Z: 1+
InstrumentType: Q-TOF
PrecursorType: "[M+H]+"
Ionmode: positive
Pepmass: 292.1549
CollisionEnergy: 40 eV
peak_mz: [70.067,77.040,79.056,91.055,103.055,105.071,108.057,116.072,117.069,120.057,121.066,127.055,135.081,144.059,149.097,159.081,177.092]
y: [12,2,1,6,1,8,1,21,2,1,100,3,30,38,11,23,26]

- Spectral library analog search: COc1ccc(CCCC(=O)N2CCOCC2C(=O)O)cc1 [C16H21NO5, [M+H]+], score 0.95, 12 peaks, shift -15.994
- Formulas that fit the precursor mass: C16H21NO4 (+1.9 ppm), C11H22ClN5O2 (+4.9 ppm), C14H18FN5O (-6.6 ppm); 17 CHNOPSFCl formulas within 10 ppm
- Molecular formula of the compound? C16H21NO4
- The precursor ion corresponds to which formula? C16H22NO4+
- Identify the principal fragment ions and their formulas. 144.059 C10H8O+, 135.081 C9H11O+, 121.066 C8H9O+
- Which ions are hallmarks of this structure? 121.066 = methoxybenzyl, 91.055 = benzyl/tropylium, 70.067 = pyrrolinium (proline/pyrrolidine immonium)
- Report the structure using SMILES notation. COc1ccc(CCCC(=O)N2CCCC2C(=O)O)cc1
